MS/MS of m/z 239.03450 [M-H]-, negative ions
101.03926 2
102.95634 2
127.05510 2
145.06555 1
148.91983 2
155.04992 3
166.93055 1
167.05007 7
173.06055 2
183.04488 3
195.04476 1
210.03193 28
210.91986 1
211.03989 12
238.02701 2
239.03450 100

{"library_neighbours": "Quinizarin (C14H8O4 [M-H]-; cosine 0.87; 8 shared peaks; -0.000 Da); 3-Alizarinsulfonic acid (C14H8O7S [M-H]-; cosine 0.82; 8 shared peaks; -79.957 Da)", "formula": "C14H8O4", "neutral_losses": "CO (carbon monoxide) to 211.03989", "rdbe": "11", "class": "Anthracenes / Anthraquinones", "np_class": "Polyketides / Polycyclic aromatic polyketides / Anthraquinones and anthrones", "smiles": "c1cccc2c1C(=O)c1c(ccc(O)c1O)C2=O", "name": "Alizarin", "reported_from": "Rubia tinctorum, Morinda citrifolia, Rubia cordifolia, Senna obtusifolia and others", "instrument": "Orbitrap ID-X", "collision_energy": "stepped or merged NCE 20/60"}
